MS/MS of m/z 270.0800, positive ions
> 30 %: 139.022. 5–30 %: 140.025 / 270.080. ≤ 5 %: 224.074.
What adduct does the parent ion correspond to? [M+H]+. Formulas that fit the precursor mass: C12H13ClFN3O (-1.5 ppm), C12H15NO4S (+2.0 ppm), C9H13F2NO6 (+6.1 ppm), C11H18Cl2FNO (-8.3 ppm), C12H16ClN3S (-9.7 ppm); 22 CHNOPSFCl formulas within 10 ppm. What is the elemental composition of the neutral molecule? C12H15NO4S. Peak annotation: 139.022 C7H7OS+. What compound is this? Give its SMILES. OC(=O)C1CN(C(=O)c2ccc(CC)s2)CCO1. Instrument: Bruker timsTOF Pro 2. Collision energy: 20 eV.
